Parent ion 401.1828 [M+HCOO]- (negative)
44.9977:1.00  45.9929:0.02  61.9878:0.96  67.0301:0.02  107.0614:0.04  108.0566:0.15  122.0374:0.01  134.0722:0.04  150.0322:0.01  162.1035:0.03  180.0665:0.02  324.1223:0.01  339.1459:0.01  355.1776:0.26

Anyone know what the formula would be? C19H24N4O3
Molecular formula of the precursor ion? C20H25N4O5-
Peak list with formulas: 355.1776 C19H23N4O3-; 162.1035 C9H12N3-; 134.0722 C7H8N3-; 108.0566 C5H6N3-; 107.0614 C6H7N2-
Inferred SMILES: COc1ccc(C(=O)N2CCC(Nc3ccnc(C)n3)CC2)cc1OC
Instrument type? Orbitrap ID-X, MSn scans merged into one pseudo-MS2
Energy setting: stepped or merged NCE 15/20/40/60
